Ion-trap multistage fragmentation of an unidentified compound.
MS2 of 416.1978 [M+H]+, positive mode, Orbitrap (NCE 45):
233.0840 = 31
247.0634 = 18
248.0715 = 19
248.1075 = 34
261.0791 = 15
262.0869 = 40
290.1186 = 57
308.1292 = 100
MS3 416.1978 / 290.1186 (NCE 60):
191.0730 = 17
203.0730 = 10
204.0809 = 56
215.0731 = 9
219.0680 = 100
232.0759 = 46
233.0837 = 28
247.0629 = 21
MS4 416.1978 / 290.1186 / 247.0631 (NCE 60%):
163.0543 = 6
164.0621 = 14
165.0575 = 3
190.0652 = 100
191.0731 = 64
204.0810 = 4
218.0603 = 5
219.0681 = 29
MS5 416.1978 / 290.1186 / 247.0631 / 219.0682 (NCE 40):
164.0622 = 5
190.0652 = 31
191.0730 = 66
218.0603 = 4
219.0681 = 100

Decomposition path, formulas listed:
C25H26N3O3+, minus C6H10N2O gives C19H16NO2+, minus C3H7 gives C16H9NO2+, minus CO gives C15H9NO+
1. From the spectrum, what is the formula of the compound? C25H25N3O3
2. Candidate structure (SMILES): CCOc1cc(C(Nc2cc(C)ccn2)c2ccc3cccnc3c2O)ccc1OC
